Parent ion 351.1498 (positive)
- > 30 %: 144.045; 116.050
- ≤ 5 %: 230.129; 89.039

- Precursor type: [M+H]+
- Molecular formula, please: C16H22N4O3S
- Suggested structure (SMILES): [nH]1ccc2cc(C(=O)N3CCN(S(=O)(=O)NC(C)C)CC3)ccc12
- Which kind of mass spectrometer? Bruker timsTOF Pro 2
- Energy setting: stepped 20/40/60 eV
